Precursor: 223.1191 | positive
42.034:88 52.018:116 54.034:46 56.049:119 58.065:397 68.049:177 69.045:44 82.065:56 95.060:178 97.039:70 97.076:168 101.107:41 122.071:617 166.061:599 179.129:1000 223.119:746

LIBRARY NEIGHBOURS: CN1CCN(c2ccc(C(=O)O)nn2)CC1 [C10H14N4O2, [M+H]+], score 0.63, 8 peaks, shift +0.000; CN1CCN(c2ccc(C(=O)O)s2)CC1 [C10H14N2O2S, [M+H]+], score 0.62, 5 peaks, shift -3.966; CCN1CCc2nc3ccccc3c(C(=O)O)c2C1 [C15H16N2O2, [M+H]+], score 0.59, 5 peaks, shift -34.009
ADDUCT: [M+H]+
CANDIDATE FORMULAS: C10H14N4O2 (+0.7 ppm), C7H15FN4O3 (-4.5 ppm), C5H15ClN8 (+4.5 ppm); 4 CHNOPSFCl formulas within 5 ppm
FORMULA: C10H14N4O2
FRAGMENTS: 179.129 C9H15N4+, 166.061 C7H8N3O2+, 122.071 C6H8N3+
NEUTRAL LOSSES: CO2 (carbon dioxide) to 179.129
SMILES: CN1CCN(c2cnc(C(=O)O)cn2)CC1
INSTRUMENT: Orbitrap ID-X, MSn scans merged into one pseudo-MS2
COLLISION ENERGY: merged NCE 20/30/40/60
